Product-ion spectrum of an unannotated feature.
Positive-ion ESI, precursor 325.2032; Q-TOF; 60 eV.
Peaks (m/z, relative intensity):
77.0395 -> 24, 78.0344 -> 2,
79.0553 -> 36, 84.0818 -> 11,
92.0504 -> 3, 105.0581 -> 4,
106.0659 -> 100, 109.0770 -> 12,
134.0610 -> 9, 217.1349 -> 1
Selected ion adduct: [M+H]+. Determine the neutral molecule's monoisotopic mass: 324.1950. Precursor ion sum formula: C19H25N4O+. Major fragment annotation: 134.0610 C8H8NO+; 109.0770 C6H9N2+; 106.0659 C7H8N+; 84.0818 C5H10N+; 77.0395 C6H5+. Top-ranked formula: C19H24N4O. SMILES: Cc1cccc(NCC2CCCN2C(=O)c2cc[nH]c2C2CC2)n1.
